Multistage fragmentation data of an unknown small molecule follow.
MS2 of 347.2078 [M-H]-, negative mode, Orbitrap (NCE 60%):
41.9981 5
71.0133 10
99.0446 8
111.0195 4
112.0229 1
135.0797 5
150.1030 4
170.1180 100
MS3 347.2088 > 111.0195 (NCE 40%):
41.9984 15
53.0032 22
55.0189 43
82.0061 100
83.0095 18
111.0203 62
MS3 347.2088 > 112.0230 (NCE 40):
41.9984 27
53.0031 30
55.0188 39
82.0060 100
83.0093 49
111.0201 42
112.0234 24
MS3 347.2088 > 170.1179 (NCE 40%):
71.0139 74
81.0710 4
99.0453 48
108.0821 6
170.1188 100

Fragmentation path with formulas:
C18H27N4O3- -(C9H11N3O)-> C9H16NO2-
1. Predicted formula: C18H28N4O3
2. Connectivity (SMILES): Cc1ccc(NC(=O)NC(C)C2CC(C(=O)O)C2(C)C)c(N(C)C)n1
